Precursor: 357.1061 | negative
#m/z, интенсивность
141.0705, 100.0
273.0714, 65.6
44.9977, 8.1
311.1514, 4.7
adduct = [M-H]-
formula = C22H18N2OS
fragments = 141.0705 C11H9-
smiles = O=C(Cc1cccc2ccccc12)NCc1cncc(-c2ccsc2)c1
instrument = Orbitrap ID-X
collision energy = NCE 20
